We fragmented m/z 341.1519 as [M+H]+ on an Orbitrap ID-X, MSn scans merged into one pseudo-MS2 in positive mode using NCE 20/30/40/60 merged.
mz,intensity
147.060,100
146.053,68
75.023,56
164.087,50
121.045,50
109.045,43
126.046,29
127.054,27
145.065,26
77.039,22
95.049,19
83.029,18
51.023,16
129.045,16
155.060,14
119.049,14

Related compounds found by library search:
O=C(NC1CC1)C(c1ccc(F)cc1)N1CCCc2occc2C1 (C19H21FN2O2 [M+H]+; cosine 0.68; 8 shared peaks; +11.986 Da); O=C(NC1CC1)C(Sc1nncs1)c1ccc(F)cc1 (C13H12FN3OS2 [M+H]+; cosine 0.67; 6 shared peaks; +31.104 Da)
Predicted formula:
C17H17FN6O
Precursor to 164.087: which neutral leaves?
C7H7N5O
Anything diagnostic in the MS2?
109.045 = fluorobenzyl, 77.039 = phenyl
Structure, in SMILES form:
Cn1cc(-c2cn(C(C(=O)NC3CC3)c3ccc(F)cc3)nn2)cn1
